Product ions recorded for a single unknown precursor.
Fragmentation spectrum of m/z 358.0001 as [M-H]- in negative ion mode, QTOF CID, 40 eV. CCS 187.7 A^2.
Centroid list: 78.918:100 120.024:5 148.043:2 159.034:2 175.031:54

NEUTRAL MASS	359.0070
PRECURSOR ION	C16H10BrFN3O-
FRAGMENTS	78.918 Br-
DIAGNOSTIC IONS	78.918 = bromide
FORMULA	C16H11BrFN3O
RDBE	12
GROUPS	amide, benzene ring, pyrazole, aryl fluoride, aryl bromide
SMILES	O=C(Nc1cnn(-c2ccccc2F)c1)c1cccc(Br)c1
